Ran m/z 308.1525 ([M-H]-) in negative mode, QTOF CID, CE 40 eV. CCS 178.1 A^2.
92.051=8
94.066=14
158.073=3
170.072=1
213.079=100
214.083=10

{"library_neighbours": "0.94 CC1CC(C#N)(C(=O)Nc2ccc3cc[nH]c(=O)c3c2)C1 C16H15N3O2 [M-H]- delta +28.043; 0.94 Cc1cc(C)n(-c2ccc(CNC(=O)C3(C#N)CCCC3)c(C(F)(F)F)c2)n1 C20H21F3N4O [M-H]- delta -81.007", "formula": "C17H19N5O", "precursor_ion": "C17H18N5O-", "smiles": "N#CC1(C(=O)NCCc2nc(-c3ccccc3)n[nH]2)CCCC1", "name": "1-cyano-N-[2-(3-phenyl-1H-1,2,4-triazol-5-yl)ethyl]cyclopentane-1-carboxamide"}
